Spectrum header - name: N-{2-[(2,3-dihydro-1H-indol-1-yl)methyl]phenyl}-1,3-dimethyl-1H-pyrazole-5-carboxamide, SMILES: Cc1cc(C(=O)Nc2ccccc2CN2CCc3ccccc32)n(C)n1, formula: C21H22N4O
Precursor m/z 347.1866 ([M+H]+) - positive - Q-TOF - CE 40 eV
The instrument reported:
SHORT [<5%] at m/z 104.050 [C7H6N+].
MEDIUM [5-30%] at m/z 123.056 [C6H7N2O+] 228.114 [C13H14N3O+].
TALL [>30%] at m/z 132.045 [C8H6NO+].
Collision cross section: 182.7
